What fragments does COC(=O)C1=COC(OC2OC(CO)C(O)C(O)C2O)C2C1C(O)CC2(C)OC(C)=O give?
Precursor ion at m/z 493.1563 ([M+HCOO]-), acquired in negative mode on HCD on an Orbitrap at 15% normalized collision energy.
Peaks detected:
LARGE (over 30%): [44.998 [CHO2-] 493.154]
MEDIUM (5 to 30%): [59.014 [C2H3O2-] 179.056 [C6H11O6-] 225.076 [C11H13O5-] 285.097 [C13H17O7-] 387.128 [C17H23O10-] 447.149 [C19H27O12-]]
